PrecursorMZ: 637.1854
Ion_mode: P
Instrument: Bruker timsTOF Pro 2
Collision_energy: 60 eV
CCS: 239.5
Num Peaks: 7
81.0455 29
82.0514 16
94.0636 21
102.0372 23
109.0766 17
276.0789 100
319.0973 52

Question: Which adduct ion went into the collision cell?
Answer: [2M+H]+
Question: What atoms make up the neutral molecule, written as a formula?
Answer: C13H14N6O2S
Question: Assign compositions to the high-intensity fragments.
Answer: 319.0973 C13H15N6O2S+, 102.0372 C4H8NS+
Question: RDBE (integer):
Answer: 10
Question: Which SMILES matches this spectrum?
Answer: N#Cc1ccc(S(=O)(=O)NC2CCc3nnnn3CC2)cc1
Question: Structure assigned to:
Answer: 4-cyano-N-{5H,6H,7H,8H,9H-[1,2,3,4]tetrazolo[1,5-a]azepin-7-yl}benzene-1-sulfonamide
